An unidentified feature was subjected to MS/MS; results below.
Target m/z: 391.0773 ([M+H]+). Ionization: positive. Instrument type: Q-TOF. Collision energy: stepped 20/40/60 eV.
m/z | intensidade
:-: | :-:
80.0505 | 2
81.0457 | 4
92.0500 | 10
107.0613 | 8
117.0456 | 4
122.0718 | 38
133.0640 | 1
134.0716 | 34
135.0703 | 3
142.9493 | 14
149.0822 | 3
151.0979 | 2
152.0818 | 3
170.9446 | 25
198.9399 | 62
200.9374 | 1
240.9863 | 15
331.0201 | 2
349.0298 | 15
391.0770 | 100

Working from [M+H]+: M = 391.0773 - 1.0073 = 390.0700 Da.
Allowing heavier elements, C17H19BrN4O2 fits at +2.3 ppm (RDBE 10).
Subformula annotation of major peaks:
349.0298 C14H14BrN4O2+, loss of propene (C3H6)
240.9863 C10H10BrO2+, loss of C7H10N4
198.9399 C7H4BrO2+, loss of C10H16N4
170.9446 C6H4BrO+, loss of C11H16N4O
142.9493 C5H4Br+, loss of C12H16N4O2
134.0716 C7H8N3+, loss of C10H12BrNO2
122.0718 C6H8N3+, loss of C11H12BrNO2
117.0456 C7H5N2+, loss of C10H15BrN2O2
107.0613 C6H7N2+, loss of C11H13BrN2O2
The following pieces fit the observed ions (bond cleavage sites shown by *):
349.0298 *Oc1cc(Br)cc(C(=O)N2CCc3nc(N)ncc3C2)c1
240.9863 *C(=O)c1cc(Br)cc(OC(C)C)c1
198.9399 *Oc1cc(Br)cc(C(*)=O)c1
170.9446 *Oc1cc(*)cc(Br)c1
Output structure CC(C)Oc1cc(Br)cc(C(=O)N2CCc3nc(N)ncc3C2)c1, formula C17H19BrN4O2.
